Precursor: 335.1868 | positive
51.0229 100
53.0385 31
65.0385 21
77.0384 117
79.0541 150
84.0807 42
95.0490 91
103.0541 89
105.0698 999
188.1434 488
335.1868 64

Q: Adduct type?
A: [M+H]+
Q: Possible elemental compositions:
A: C20H22N4O (+0.5 ppm), C12H23F5N4O (+1.0 ppm), C16H27FO6 (+1.1 ppm), C8H25F2N8O2P (-3.3 ppm); 17 CHNOPSFCl formulas within 5 ppm
Q: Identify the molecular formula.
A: C20H22N4O
Q: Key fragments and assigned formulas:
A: 188.1434 C13H18N+; 105.0698 C8H9+; 79.0541 C6H7+
Q: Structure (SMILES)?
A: Cc1ccc(CN2CCCCC2c2nc(-c3ccncc3)no2)cc1
Q: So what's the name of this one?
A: 4-(5-{1-[(4-METHYLPHENYL)METHYL]PIPERIDIN-2-YL}-1,2,4-OXADIAZOL-3-YL)PYRIDINE
Q: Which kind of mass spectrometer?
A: Orbitrap ID-X, MSn scans merged into one pseudo-MS2
Q: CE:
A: NCE 15/20/40/60 merged
